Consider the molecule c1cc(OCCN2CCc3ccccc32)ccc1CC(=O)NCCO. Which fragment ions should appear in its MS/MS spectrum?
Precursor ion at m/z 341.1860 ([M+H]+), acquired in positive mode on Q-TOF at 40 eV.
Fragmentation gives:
(77.0394, 2%) <C6H5+> | (79.0552, 3%) <C6H7+> | (91.0550, 2%) <C7H7+>
(103.0552, 2%) <C8H7+> | (105.0704, 6%) <C8H9+> | (117.0580, 8%) <C8H7N+>
(118.0658, 15%) <C8H8N+> | (119.0735, 11%) <C8H9N+> | (129.0702, 3%) <C10H9+>
(130.0660, 12%) <C9H8N+> | (131.0735, 23%) <C9H9N+> | (133.0654, 2%) <C9H9O+>
(144.0814, 4%) <C10H10N+> | (146.0972, 100%) <C10H12N+>
CCS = 177.4
